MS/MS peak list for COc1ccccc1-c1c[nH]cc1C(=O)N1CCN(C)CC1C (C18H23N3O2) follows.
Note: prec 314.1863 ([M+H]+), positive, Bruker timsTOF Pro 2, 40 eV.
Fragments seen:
BEGIN PEAKS
(115.123,12) C6H15N2+
(144.081,5) C10H10N+
(145.065,2)
(155.052,3) C11H7O+
(172.076,16) C11H10NO+
(185.048,100) C11H7NO2+
(200.071,52) C12H10NO2+
END PEAKS
CCS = 174.2
